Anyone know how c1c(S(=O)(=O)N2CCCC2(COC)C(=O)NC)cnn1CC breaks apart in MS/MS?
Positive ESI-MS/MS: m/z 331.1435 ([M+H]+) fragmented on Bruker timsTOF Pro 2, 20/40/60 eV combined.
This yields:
above 30% of base peak: 114.092 [C6H12NO+] 159.023
5-30%: 82.065 [C5H8N+] 112.076 [C6H10NO+] 272.107 [C11H18N3O3S+] 299.117 [C12H19N4O3S+] 331.143 [C13H23N4O4S+]
below 5%: 242.096 [C10H16N3O2S+]
CCS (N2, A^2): 171.4
